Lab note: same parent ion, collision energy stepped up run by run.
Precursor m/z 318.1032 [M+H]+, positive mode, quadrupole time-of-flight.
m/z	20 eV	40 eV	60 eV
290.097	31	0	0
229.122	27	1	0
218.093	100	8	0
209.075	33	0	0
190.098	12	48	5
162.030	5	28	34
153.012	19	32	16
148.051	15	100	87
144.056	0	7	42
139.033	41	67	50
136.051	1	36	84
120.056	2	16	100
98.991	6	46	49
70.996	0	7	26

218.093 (C11H12N3O2+) rules the low-energy spectrum, and 120.056 (C6H6N3+) rules the high-energy one.
Fragments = 218.093 C11H12N3O2+; 190.098 C10H12N3O+; 162.030 C7H4N3O2+; 148.051 C7H6N3O+; 144.056 C8H6N3+; 136.051 C6H6N3O+; 120.056 C6H6N3+
Formula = C14H15N5O2S
Smiles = Cc1nnsc1C(=O)N1CC(C)(C)C(=O)Nc2ccncc21
